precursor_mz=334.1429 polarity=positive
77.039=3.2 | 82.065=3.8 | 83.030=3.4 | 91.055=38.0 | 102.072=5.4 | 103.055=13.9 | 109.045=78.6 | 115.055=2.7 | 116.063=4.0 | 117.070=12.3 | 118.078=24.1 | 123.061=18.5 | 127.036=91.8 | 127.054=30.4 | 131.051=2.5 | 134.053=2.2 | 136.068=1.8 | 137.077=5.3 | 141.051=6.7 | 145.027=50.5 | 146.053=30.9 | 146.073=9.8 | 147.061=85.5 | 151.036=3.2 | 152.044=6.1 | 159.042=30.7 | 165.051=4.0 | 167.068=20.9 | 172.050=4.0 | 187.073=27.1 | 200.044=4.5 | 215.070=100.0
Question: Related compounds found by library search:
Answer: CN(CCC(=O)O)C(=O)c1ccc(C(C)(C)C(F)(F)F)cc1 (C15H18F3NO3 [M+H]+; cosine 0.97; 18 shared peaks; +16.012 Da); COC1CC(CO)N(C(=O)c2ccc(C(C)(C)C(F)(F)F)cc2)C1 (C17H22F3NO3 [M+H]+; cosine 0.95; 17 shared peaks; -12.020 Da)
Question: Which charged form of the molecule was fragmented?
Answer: [M+H]+
Question: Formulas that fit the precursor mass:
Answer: C16H19F4NO2 (+1.3 ppm), C14H24NO6P (+4.5 ppm), C14H25ClN3O2P (-5.0 ppm), C9H16F5N7O (+5.9 ppm), C22H17F2N (+8.2 ppm); 55 CHNOPSFCl formulas within 10 ppm
Question: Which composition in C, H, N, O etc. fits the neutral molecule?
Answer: C16H19F4NO2
Question: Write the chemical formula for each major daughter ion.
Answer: 200.044 C10H7F3O+, 187.073 C10H10F3+, 147.061 C10H8F+, 146.073 C10H10O+, 127.054 C10H7+, 118.078 C9H10+, 117.070 C9H9+, 102.072 C5H9FN+
Question: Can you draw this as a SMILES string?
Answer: c1cc(C(C)(C)C(F)(F)F)ccc1C(=O)N1CC(F)CC1CO
Question: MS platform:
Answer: Bruker timsTOF Pro 2
Question: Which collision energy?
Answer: 60 eV
Question: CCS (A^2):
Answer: 175.4
